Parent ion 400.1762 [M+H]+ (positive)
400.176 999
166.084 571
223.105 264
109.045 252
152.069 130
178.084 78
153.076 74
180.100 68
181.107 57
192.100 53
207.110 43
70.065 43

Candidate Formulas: C18H21F4N5O (+1.8 ppm), C12H24ClF2N9O2 (-5.1 ppm), C9H25ClF3N9O3 (-8.0 ppm), C20H24F3NO4 (+8.0 ppm), C20H25N5O2S (-10.0 ppm); 90 CHNOPSFCl formulas within 10 ppm
Formula: C18H21F4N5O
Precursor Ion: C18H22F4N5O+
Smiles: c1c(F)cccc1Cn1cc(C(=O)NC2(C(F)(F)F)CCN(CC)CC2)nn1
Instrument: Bruker timsTOF Pro 2
Collision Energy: 20/40/60 eV combined
Ccs: 198.4
